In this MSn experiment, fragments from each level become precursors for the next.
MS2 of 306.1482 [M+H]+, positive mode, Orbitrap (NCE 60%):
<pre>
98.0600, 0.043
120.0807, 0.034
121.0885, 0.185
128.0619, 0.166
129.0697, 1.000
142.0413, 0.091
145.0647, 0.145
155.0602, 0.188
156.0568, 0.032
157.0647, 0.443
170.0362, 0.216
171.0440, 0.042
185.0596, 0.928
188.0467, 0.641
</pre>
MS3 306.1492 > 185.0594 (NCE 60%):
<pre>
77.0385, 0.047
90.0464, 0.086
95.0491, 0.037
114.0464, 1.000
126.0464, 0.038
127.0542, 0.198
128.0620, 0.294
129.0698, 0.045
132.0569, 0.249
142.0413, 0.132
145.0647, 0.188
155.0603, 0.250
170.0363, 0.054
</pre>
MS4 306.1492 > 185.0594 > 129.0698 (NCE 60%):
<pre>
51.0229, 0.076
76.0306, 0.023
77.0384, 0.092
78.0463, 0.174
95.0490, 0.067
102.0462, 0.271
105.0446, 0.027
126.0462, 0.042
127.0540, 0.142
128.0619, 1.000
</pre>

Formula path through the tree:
C20H20NO2+ -(C8H11N)-> C12H9O2+ -(C2O2)-> C10H9+
- Determine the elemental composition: C20H19NO2
- Give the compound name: N-(2,4-dimethylphenyl)-1-methoxy-2-naphthamide
- Elucidated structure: Cc1cc(C)ccc1NC(=O)c1ccc2ccccc2c1OC
